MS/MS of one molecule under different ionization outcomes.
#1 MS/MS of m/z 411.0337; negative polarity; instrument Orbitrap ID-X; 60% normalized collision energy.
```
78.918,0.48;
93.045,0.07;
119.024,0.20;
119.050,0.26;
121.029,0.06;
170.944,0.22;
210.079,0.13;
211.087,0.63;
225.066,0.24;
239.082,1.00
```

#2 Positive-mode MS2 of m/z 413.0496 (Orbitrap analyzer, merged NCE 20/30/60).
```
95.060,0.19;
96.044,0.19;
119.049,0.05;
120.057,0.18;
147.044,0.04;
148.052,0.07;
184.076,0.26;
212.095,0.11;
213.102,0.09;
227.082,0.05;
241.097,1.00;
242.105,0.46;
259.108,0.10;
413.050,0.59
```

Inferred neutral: 412.0410 from 411.0337 as [M-H]-, 412.0423 from 413.0496 as [M+H]+
FORMULA	C20H17BrN2O3
FRAGMENTS	from the [M+H]+ precursor, 242.105 C14H14N2O2+, 241.097 C14H13N2O2+, 212.095 C13H12N2O+, 120.057 C8H8O+, 95.060 C5H7N2+
NAME	3-[(2-bromophenoxy)methyl]-4-methoxy-N-(3-pyridinyl)benzamide
SMILES	COc1ccc(C(=O)Nc2cccnc2)cc1COc1ccccc1Br
